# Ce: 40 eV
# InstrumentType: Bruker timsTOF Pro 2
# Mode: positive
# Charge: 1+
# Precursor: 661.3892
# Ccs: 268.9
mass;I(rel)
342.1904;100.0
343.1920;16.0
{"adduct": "[2M+Na]+", "formula": "C16H25N5O2", "precursor_ion": "C32H50N10NaO4+", "fragments": "342.1904 C16H25N5NaO2+"}
